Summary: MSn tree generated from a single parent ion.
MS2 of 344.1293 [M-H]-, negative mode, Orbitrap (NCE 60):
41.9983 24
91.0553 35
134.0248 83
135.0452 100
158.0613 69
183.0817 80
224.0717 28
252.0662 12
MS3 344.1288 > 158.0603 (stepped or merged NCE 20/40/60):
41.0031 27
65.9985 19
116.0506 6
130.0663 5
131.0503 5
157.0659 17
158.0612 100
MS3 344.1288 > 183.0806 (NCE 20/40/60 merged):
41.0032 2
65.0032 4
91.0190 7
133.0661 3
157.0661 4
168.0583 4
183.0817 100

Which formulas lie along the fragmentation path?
C22H18NO3- -(C9H7NO2)-> C13H11O-
{"formula": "C22H19NO3", "smiles": "Cc1cccc(C(=O)Nc2cccc(OC(=O)c3cccc(C)c3)c2)c1"}
